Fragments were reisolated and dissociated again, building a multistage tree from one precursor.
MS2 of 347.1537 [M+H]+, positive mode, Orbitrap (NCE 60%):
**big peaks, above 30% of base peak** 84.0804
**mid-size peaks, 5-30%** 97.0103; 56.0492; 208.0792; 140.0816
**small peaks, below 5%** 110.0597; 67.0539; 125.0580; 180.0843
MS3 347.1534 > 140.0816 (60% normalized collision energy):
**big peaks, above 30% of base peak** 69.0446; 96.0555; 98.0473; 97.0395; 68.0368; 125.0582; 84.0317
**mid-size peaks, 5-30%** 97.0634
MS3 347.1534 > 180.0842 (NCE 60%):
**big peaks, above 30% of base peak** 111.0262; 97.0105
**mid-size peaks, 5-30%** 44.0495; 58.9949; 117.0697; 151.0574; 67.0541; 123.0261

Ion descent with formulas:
C17H23N4O2S+ -(C11H13NOS)-> C6H10N3O+
C17H23N4O2S+ -(C7H9N3O2)-> C10H14NS+
Neutral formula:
C17H22N4O2S
Molecular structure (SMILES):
CN(C)c1nccnc1OC1CCCN(C(=O)Cc2cccs2)C1
